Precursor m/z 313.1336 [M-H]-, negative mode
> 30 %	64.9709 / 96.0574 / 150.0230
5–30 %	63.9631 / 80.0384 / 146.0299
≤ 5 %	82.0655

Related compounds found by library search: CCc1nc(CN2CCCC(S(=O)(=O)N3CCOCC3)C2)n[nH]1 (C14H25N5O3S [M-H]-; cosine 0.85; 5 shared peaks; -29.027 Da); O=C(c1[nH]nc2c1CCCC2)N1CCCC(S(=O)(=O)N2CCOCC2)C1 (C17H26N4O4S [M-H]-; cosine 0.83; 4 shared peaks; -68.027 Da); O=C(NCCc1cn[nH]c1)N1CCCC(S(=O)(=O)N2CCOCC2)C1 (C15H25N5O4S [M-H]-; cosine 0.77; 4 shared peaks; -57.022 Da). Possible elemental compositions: C13H22N4O3S (-1.2 ppm), C13H19F5N2O (-2.8 ppm), C15H23ClN2O3 (+3.7 ppm); 40 CHNOPSFCl formulas within 10 ppm. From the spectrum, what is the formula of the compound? C13H22N4O3S. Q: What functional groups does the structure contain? tertiary amine, sulfonamide, piperidine, morpholine, imidazole. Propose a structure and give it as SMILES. O=S(=O)(C1CCCN(Cc2ncc[nH]2)C1)N1CCOCC1. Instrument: Bruker timsTOF Pro 2. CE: 40 eV. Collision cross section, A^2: 166.5.
